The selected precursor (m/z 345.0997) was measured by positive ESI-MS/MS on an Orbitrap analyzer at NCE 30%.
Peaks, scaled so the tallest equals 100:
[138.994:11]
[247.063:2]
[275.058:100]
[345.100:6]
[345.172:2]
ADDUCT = [M+H]+
FORMULA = C18H17ClN2O3
SMILES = CC1(C)COc2cc(NC(=O)c3cccc(Cl)c3)ccc2NC1=O
